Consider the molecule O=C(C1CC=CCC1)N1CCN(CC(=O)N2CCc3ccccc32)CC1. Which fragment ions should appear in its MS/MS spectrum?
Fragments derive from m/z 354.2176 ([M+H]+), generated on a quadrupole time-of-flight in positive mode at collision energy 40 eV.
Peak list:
Mz 70.065 Int 3 C4H8N+
Mz 79.055 Int 8 C6H7+
Mz 81.070 Int 53 C6H9+
Mz 97.077 Int 3 C5H9N2+
Mz 99.092 Int 100 C5H11N2+
Mz 109.066 Int 2 C7H9O+
Mz 152.108 Int 7 C9H14NO+
Mz 207.150 Int 41 C12H19N2O+
Mz 246.160 Int 5 C14H20N3O+
CCS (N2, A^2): 197.9
